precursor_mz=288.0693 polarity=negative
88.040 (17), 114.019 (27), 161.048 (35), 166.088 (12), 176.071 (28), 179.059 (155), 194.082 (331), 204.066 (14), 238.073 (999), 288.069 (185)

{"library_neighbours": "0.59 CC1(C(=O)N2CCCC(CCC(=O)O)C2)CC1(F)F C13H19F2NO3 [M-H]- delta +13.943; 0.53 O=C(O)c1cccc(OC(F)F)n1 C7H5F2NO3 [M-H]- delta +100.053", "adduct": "[M-H]-", "formula": "C12H13F2NO5", "precursor_ion": "C12H12F2NO5-", "fragments": "238.073 C11H12NO5-; 194.082 C10H12NO3-; 179.059 C9H9NO3-; 161.048 C9H7NO2-", "groups": "carboxylic acid, amide, methoxy, benzene ring", "smiles": "COc1cccc(C(=O)NC(C)C(=O)O)c1OC(F)F", "name": "(2R)-2-{[2-(difluoromethoxy)-3-methoxyphenyl]formamido}propanoic acid", "instrument": "Bruker timsTOF Pro 2", "collision_energy": "20 eV", "ccs": "164.7"}
